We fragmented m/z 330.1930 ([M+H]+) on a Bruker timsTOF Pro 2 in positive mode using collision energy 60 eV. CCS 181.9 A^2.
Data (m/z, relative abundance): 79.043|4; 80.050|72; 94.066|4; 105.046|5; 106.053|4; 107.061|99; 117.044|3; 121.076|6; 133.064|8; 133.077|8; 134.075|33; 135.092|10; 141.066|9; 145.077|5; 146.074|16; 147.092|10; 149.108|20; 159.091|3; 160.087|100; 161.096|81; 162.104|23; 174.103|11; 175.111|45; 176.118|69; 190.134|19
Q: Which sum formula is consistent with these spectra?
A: C17H23N5O2
Q: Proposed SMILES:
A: CC(C)c1ncc2c(n1)CN(Cc1cc(=O)n(C)c(=O)n1C)CC2
